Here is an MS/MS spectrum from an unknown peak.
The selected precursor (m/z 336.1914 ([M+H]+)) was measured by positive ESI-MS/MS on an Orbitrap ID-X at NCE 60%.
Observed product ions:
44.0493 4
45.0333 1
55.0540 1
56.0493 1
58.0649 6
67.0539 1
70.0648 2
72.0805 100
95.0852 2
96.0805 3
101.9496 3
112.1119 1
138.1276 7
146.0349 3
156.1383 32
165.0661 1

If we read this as [M+H]+, the neutral should be 336.1914 - 1.0073 = 335.1841 Da.
Searched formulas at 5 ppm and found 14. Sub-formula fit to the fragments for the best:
C17H25N3O4 -1.1 ppm, 98%
C12H26ClN7O2 +1.4 ppm, 96%
C11H26N7O3P +1.9 ppm, 96%
C10H25N9O2S -3.2 ppm, 96%
Best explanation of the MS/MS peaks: C17H25N3O4 (-1.1 ppm, RDBE 7).
What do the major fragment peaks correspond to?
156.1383 C9H18NO+, loss of C8H8N2O3
138.1276 C9H16N+, loss of C8H10N2O4
72.0805 C4H10N+, loss of C13H16N2O4
58.0649 C3H8N+, loss of C14H18N2O4
44.0493 C2H6N+, loss of C15H20N2O4
Observed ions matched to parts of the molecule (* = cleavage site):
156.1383 *C(C)N1CCCC(C(C)O)C1
138.1276 *C(C)C1CCCN(C(*)C)C1
The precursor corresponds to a C17H25N3O4 species with structure C(=O)(Nc1cccc([N+](=O)[O-])c1C)C(C)N1CCCC(C(C)O)C1.
